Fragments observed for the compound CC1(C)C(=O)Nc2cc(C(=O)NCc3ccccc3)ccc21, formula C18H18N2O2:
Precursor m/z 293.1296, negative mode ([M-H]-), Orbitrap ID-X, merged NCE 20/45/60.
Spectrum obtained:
41.9981;69[CNO-] 144.0453;56[C9H6NO-] 159.0691;21[C10H9NO-] 160.0770;23[C10H10NO-] 187.0516;39[C10H7N2O2-] 277.0987;158[C17H13N2O2-] 278.1073;380[C17H14N2O2-] 293.1298;1000[C18H17N2O2-]
